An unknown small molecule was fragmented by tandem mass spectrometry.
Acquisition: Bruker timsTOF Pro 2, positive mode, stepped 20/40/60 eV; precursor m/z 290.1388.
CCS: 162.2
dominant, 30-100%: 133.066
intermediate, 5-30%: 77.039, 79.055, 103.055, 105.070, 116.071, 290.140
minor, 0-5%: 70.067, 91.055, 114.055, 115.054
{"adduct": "[M+H]+", "formula": "C16H19NO4", "smiles": "O=C(O)C1CCCN1C(=O)CC1OCCc2ccccc21"}
